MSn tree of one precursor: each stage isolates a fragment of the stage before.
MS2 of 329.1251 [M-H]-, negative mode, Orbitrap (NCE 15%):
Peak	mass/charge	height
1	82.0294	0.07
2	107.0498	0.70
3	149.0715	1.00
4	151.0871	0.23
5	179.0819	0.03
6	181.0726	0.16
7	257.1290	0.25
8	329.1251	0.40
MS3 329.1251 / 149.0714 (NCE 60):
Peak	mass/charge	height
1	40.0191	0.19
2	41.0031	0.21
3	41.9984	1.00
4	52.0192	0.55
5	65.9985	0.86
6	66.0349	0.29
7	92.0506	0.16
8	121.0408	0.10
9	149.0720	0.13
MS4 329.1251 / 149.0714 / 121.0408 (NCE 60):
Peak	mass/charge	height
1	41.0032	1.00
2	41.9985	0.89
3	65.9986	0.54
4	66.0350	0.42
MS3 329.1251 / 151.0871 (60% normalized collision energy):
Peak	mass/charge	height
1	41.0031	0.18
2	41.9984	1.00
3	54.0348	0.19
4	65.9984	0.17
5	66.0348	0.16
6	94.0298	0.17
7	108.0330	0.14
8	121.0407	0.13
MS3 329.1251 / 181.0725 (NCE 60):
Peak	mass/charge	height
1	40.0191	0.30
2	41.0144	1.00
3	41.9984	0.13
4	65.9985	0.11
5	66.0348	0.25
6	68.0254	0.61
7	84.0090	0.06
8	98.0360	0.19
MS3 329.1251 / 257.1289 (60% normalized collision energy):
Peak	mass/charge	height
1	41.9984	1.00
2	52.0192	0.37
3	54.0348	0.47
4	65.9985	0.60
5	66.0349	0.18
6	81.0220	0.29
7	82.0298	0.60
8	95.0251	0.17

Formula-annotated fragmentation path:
C16H17N4O4-, minus C9H8O2 gives C7H9N4O2-
Q: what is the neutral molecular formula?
C16H18N4O4
Q: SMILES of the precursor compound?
O=C(O)Cn1cc(C(=O)N2CCC(OCc3ccccc3)C2)nn1
